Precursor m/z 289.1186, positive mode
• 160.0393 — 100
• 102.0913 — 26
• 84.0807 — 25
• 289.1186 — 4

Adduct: [M+H]+
Neutral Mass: 288.1110
Candidate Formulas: C7H18ClFN6O3 (+0.1 ppm), C15H16N2O4 (+1.1 ppm), C12H17FN2O5 (-2.9 ppm); 19 CHNOPSFCl formulas within 5 ppm
Formula: C15H16N2O4
Rdbe: 9
Groups: amide; imide; alcohol; benzene ring
Smiles: CCC1(O)CN(C(=O)CN2C(=O)c3ccccc3C2=O)C1
Instrument: Orbitrap ID-X
Collision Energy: 30% (normalized)
